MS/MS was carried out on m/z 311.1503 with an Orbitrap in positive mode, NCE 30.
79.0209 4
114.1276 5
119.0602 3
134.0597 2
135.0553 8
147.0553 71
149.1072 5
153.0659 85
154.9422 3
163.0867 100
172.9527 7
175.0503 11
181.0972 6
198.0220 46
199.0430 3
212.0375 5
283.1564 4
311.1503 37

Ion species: [M+H]+. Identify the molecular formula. C17H18N4O2. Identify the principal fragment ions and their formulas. 283.1564 C16H19N4O+; 175.0503 C9H7N2O2+; 163.0867 C9H11N2O+; 147.0553 C8H7N2O+; 135.0553 C7H7N2O+. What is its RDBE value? 11. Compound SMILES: CCn1nc(C2CC2)cc1C(=O)N1CC(=O)Nc2ccccc21.
